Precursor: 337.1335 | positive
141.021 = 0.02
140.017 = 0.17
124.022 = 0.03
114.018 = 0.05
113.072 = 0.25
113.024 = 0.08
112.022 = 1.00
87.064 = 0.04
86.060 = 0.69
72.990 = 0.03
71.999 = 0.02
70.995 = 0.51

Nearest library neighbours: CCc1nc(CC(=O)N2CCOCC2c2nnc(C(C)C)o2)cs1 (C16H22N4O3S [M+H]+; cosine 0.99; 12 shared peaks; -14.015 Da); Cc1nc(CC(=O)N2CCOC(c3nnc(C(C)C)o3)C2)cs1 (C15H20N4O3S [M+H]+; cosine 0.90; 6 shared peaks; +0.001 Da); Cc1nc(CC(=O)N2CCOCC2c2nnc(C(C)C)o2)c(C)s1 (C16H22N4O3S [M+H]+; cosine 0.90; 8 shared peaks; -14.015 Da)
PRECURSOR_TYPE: [M+H]+
Best-fit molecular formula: C15H20N4O3S
Molecular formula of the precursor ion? C15H21N4O3S+
Any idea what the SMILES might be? n1c(CC(=O)N2CCOCC2c2nnc(C(C)C)o2)csc1C
Instrument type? Bruker timsTOF Pro 2
CE: 60 eV
CCS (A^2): 176.6
